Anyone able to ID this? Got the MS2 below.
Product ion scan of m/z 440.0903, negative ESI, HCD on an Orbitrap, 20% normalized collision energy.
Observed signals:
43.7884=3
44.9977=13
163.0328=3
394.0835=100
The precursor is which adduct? [M+HCOO]-
Which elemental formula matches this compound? C18H16F3N3O2S
Top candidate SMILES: CN(CC(=O)NCc1ccc(OC(F)(F)F)cc1)c1nc2ccccc2s1
